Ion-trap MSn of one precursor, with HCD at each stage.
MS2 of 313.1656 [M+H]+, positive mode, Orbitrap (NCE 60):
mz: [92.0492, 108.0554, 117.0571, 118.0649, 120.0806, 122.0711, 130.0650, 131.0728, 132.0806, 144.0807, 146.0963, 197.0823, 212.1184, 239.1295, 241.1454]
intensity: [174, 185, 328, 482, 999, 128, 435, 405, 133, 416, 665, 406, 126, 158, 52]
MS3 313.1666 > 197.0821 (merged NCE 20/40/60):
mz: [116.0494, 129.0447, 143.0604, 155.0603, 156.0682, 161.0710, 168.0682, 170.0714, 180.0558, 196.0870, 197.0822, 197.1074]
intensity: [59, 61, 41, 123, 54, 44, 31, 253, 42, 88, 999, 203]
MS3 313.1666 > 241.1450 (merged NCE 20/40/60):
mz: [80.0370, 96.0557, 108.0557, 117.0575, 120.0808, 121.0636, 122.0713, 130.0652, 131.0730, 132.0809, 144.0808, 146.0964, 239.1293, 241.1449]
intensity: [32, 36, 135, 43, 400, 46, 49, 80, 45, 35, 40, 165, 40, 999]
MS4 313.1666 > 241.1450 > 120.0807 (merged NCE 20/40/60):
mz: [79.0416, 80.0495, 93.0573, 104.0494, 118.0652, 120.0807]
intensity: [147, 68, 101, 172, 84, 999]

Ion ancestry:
C17H21N4O2+ -(C6H12O2)-> C11H9N4+
C17H21N4O2+ -(C3H4O2)-> C14H17N4+ -(C6H7N3)-> C8H10N+
Formula	C17H20N4O2
Smiles	CCOC(=O)c1nccc(N2CCCC(c3ccncc3)C2)n1
